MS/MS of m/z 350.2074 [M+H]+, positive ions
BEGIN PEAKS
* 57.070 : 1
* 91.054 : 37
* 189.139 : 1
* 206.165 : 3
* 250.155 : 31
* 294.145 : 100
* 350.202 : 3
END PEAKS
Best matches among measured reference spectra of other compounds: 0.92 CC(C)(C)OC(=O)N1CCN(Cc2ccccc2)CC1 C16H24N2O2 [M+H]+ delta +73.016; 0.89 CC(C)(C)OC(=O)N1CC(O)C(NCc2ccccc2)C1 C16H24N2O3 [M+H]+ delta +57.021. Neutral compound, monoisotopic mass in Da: 349.2002. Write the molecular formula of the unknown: C18H27N3O4. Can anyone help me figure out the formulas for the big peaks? 294.145 C14H20N3O4+; 250.155 C13H20N3O2+; 91.054 C7H7+. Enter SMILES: CC(C)(C)OC(=O)N1CCC(NC(=O)OCc2ccccc2)C(N)C1. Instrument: Orbitrap ID-X. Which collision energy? 20% (normalized).
